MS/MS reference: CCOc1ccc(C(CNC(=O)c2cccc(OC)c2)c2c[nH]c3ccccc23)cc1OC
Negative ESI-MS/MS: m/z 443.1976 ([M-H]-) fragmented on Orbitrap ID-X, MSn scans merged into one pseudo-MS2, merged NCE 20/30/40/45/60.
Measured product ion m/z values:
| m/z | rel. int. | ion |
|---|---|---|
| 41.9981 | 28 | CNO- |
| 119.0134 | 5 | C7H3O2- |
| 150.0549 | 20 | C8H8NO2- |
| 178.0655 | 14 |  |
| 179.0733 | 8 |  |
| 180.0811 | 8 |  |
| 196.0759 | 5 |  |
| 205.0524 | 3 |  |
| 206.0602 | 33 |  |
| 207.0680 | 53 |  |
| 208.0758 | 18 |  |
| 234.0549 | 13 |  |
| 235.0626 | 82 |  |
| 236.0704 | 59 |  |
| 250.0860 | 100 | C16H12NO2- |
| 443.1951 | 34 | C27H27N2O4- |
